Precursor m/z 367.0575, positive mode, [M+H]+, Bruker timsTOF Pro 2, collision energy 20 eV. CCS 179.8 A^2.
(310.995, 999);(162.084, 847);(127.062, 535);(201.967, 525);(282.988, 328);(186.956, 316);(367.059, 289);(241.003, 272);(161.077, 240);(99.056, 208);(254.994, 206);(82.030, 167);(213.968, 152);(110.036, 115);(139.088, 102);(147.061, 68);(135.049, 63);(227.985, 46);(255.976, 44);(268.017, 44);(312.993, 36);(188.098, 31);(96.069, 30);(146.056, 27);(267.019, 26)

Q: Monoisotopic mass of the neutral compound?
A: 366.0492
Q: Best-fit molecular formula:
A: C15H16BrFN4O
Q: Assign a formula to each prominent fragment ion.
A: 310.995 C11H9BrFN4O+; 162.084 C11H11F+; 127.062 C4H7N4O+
Q: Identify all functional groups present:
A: amide, benzene ring, aryl fluoride, aryl bromide
Q: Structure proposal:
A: Cc1n[nH]nc1C(=O)NC(CC1CC1)c1cc(F)cc(Br)c1
Q: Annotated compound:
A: N-[1-(3-bromo-5-fluorophenyl)-2-cyclopropylethyl]-5-methyl-2H-1,2,3-triazole-4-carboxamide
